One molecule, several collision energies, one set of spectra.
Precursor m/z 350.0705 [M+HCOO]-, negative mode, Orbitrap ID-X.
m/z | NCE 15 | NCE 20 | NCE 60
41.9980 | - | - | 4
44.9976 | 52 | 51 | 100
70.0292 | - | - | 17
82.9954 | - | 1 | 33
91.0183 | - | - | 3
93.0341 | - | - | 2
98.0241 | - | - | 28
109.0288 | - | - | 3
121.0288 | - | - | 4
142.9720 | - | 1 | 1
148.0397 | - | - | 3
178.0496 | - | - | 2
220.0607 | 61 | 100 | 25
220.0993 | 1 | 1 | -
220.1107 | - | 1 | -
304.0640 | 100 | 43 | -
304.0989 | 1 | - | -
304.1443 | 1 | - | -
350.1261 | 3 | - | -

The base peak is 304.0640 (C15H14NO4S-) when the collision energy is low and 44.9976 (CHO2-) when it is high.
1. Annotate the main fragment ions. 304.0640 C15H14NO4S-, 220.0607 C11H10NO4-, 98.0241 C4H4NO2-, 82.9954 C4H3S-, 70.0292 C3H4NO-, 44.9976 CHO2-
2. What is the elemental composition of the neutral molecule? C15H15NO4S
3. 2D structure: CC(O)(CNC(=O)c1ccc2c(c1)OCO2)c1cccs1
